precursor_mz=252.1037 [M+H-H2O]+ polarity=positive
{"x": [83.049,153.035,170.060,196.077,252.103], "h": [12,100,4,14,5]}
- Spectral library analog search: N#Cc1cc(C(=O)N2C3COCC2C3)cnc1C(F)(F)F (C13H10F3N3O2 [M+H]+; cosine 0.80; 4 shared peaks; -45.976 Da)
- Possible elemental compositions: C10H17F2NO5 (-1.8 ppm), C13H16FNO4 (+2.4 ppm), C8H20ClN5OS (-2.7 ppm), C14H17F2NS (+7.5 ppm), C8H19N3O5S (+9.1 ppm); 19 CHNOPSFCl formulas within 10 ppm
- Top-ranked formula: C13H16FNO4
- Elemental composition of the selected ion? C13H15FNO3+
- Product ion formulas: 196.077 C10H11FNO2+; 153.035 C8H6FO2+; 83.049 C5H7O+
- Identify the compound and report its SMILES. COc1ccc(C(=O)NC(C)C(C)C(=O)O)c(F)c1
- Which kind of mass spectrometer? Bruker timsTOF Pro 2
- Which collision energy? 20 eV
- Collision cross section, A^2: 150.6
